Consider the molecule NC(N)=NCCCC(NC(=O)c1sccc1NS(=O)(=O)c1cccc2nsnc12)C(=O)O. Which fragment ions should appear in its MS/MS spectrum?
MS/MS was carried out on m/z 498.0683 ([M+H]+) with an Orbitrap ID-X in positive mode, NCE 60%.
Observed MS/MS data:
259.9947 100
70.0650 92 C4H8N+
60.0556 31 CH6N3+
87.0790 29 C3H9N3+
116.0706 27 C5H10NO2+
59.0478 22 CH5N3+
175.1191 16 C6H15N4O2+
112.0869 16 C5H10N3+
